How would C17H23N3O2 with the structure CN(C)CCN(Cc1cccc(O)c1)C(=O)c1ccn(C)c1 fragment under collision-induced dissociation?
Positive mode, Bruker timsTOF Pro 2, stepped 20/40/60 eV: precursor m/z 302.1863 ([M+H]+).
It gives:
# m/z height Ion
77.0396 4.6 C6H5+
107.0496 24.8 C7H7O+
108.0455 28.1 C6H6NO+
151.0873 12.5 C8H11N2O+
214.0872 4.3 C13H12NO2+
257.1296 100.0 C15H17N2O2+
302.1865 4.3 C17H24N3O2+
Collision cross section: 173.5
